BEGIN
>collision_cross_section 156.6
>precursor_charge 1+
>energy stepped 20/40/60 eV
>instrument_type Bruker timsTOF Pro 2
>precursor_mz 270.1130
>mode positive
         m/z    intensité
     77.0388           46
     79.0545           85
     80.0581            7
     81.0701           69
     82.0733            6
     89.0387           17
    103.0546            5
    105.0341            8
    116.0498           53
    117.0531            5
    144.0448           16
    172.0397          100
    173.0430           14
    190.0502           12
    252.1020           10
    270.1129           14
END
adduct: [M+H]+
formula: C16H15NO3
groups: ester; benzene ring
smiles: O=C(OC1(C2CC2)CC1)c1coc(-c2ccccc2)n1
name: [1,1'-bi(cyclopropane)]-1-yl 2-phenyl-1,3-oxazole-4-carboxylate
